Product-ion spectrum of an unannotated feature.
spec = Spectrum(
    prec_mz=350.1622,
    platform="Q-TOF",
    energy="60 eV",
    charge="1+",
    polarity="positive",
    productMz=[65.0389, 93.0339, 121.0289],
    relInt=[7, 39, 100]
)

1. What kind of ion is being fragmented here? [M+H]+
2. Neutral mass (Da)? 349.1539
3. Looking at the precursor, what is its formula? C19H20N5O2+
4. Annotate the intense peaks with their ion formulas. 121.0289 C7H5O2+, 93.0339 C6H5O+, 65.0389 C5H5+
5. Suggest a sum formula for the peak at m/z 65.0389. C5H5+
6. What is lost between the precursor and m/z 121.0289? C12H15N5
7. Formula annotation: C19H19N5O2
8. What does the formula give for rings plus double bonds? 13
9. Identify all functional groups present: amide; benzene ring; pyrazole
10. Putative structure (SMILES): Cc1ccc(-n2nccc2NC(=O)c2ccc(OCC3CC3)cc2)nn1
11. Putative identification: 4-(cyclopropylmethoxy)-N-[1-(6-methylpyridazin-3-yl)-1H-pyrazol-5-yl]benzamide
